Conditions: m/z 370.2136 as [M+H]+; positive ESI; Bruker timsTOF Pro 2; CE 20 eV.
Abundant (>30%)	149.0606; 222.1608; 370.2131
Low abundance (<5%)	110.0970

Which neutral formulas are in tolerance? C18H28FN3O4 (-0.2 ppm), C21H27N3O3 (+2.9 ppm), C19H26F3N3O (+9.6 ppm); 44 CHNOPSFCl formulas within 10 ppm
Formula: C21H27N3O3
Structure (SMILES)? CCc1ccc(O)c(C(=O)N2CC3CCCC3(c3nc(C(C)C)no3)C2)c1
